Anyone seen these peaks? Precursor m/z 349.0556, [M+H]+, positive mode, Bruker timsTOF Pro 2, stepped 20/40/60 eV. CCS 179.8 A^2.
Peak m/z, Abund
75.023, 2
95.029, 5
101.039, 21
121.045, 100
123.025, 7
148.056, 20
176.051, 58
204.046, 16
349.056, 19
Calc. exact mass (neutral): 348.0477
Q: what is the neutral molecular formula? C17H11ClF2N2O2
Give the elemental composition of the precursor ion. C17H12ClF2N2O2+
Major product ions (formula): 204.046 C11H7FNO2+; 148.056 C9H7FN+; 123.025 C7H4FO+; 95.029 C6H4F+
Proposed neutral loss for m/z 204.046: C6H5ClFN
Can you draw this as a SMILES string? O=C(Cc1coc(-c2ccc(F)cc2)n1)Nc1cc(F)ccc1Cl
